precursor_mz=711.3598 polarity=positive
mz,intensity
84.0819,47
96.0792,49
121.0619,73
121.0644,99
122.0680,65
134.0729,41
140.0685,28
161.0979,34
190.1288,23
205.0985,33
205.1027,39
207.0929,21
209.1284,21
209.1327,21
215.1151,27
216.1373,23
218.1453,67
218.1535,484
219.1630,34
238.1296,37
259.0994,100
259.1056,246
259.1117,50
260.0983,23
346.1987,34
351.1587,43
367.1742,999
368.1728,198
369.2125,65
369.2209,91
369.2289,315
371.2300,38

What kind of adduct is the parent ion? [2M+Na]+
What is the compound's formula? C18H24N4O3
Fragmentation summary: 367.1742 C18H24N4NaO3+; 259.1056 C12H16N2NaO3+; 121.0644 C8H9O+
functional_groups: amide, lactam, pyridine
What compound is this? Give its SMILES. Cc1ccnc(NC(=O)CN(C)C(=O)C2CC(=O)N(CC3CC3)C2)c1
Instrument: Bruker timsTOF Pro 2
Collision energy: 60 eV
CCS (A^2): 252.4
